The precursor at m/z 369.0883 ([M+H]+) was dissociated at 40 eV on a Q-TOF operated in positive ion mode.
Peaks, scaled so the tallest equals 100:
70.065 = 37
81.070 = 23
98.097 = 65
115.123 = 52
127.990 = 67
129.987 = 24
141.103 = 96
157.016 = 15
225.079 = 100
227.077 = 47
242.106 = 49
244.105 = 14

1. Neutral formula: C16H18Cl2N4O2
2. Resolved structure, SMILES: O=C(NCCC1CCCN1C(=O)c1cc(Cl)c[nH]1)c1cc(Cl)c[nH]1
